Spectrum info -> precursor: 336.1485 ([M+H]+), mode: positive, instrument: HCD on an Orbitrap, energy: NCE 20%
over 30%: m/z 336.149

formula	C15H21N5O2S
